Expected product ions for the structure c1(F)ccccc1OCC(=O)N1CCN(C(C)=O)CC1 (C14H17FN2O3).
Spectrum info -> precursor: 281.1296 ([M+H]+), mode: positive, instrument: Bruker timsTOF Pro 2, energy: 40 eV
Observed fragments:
medium (5–30 %): 95.0294 [C6H4F+] 196.0769 [C10H11FNO2+]. tall (> 30 %): 68.0496 [C4H6N+] 85.0521 [C4H7NO+] 87.0915 [C4H11N2+] 97.0450 [C6H6F+] 99.0920 [C5H11N2+] 125.0402 [C7H6FO+].
Ion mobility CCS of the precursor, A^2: 163.3
